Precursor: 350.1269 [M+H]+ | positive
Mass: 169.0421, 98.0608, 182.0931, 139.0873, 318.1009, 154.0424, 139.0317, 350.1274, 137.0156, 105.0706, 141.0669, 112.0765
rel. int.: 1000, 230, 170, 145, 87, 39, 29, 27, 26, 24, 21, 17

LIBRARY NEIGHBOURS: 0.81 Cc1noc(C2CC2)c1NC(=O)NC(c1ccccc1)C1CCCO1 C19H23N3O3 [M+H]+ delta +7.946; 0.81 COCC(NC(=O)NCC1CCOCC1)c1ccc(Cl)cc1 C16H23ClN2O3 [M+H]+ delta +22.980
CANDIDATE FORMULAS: C17H20ClN3O3 (+0.9 ppm), C15H22ClF2N3S (+1.5 ppm), C9H21ClFN5O6 (+9.1 ppm); 80 CHNOPSFCl formulas within 10 ppm
FORMULA: C17H20ClN3O3
FRAGMENTS: 318.1009 C16H17ClN3O2+, 182.0931 C8H12N3O2+, 169.0421 C9H10ClO+, 154.0424 C8H9ClN+, 139.0873 C7H11N2O+
NEUTRAL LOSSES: CH4O (methanol) to 318.1009
SMILES: COCC(NC(=O)Nc1c(C)noc1C1CC1)c1ccc(Cl)cc1
NAME: 1-[1-(4-chlorophenyl)-2-methoxyethyl]-3-(5-cyclopropyl-3-methyl-1,2-oxazol-4-yl)urea
INSTRUMENT: Bruker timsTOF Pro 2
COLLISION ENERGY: 20 eV
CCS: 181.4
